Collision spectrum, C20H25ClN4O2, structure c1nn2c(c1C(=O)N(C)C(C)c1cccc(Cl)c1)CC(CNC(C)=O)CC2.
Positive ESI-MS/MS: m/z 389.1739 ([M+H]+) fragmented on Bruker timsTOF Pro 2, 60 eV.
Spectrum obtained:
above 30% of base peak: 103.055; 139.032; 161.072; 202.098
5-30%: 77.039; 106.066; 133.076; 135.093; 145.077; 173.072; 174.067; 220.109
CCS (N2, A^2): 193.6
